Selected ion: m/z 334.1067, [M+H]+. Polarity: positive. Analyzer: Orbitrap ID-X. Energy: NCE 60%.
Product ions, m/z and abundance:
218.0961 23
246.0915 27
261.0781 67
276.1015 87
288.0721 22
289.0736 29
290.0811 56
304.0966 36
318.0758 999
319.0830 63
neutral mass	333.1001
precursor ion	C20H16NO4+
fragments	319.0830 C19H13NO4+, 318.0758 C19H12NO4+, 290.0811 C18H12NO3+, 276.1015 C18H14NO2+, 261.0781 C17H11NO2+
neutral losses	CH3 (a methyl radical) to 319.0830
formula	C20H15NO4
rdbe	14
class	Benzophenanthridine alkaloids
np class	Alkaloids > Tyrosine alkaloids > Isoquinoline alkaloids
groups	aniline nitrogen; benzene ring
smiles	CN1Cc2c(ccc3c2OCO3)-c2ccc3cc4c(cc3c21)OCO4
name	Dihydrosanguinarine
reported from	Chelidonium majus, Papaver somniferum and 38 more
